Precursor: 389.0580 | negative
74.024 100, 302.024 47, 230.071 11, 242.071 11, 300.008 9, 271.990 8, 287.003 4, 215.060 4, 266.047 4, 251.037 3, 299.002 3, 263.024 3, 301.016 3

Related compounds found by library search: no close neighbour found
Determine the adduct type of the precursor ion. [M-H]-
Exact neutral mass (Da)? 390.0650
Possible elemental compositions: C18H16Cl2N4O2 (+0.6 ppm), C11H17F3N4O4S2 (+2.4 ppm), C20H16ClFO5 (-4.5 ppm), C24H11ClN4 (-5.0 ppm); 107 CHNOPSFCl formulas within 5 ppm
Write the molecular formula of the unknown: C18H16Cl2N4O2
Product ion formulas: 302.024 C15H10Cl2N3-; 251.037 C15H8ClN2-; 74.024 C2H4NO2-
What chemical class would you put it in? Indoles and derivatives / Indoles
Resolved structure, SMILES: Nc1ccc(-c2cc(Cl)c(Cl)c3[nH]c4c(c23)CN(C(=O)CO)CC4)cn1
Which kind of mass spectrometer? Orbitrap ID-X
Collision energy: 60% (normalized)
